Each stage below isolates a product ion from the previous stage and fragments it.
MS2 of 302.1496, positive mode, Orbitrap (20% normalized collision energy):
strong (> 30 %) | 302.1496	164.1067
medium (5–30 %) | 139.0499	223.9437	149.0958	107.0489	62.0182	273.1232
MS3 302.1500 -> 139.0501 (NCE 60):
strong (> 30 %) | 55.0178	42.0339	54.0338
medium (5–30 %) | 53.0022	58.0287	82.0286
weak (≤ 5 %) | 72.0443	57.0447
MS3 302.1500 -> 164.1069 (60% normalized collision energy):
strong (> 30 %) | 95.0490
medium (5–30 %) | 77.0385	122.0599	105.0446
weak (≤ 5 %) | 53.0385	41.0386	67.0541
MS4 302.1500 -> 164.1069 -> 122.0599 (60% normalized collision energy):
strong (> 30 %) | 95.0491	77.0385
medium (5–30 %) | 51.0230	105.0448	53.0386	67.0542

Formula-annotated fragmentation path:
C16H20N3O3+ -(C10H13NO)-> C6H7N2O2+
C16H20N3O3+ -(C6H6N2O2)-> C10H14NO+ -(C3H6)-> C7H8NO+
1. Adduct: [M+H]+
2. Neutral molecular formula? C16H19N3O3
3. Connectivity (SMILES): CCCOc1ccc(CNC(=O)c2cnc(OC)nc2)cc1
4. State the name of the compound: 2-METHOXY-N-[(4-PROPOXYPHENYL)METHYL]PYRIMIDINE-5-CARBOXAMIDE
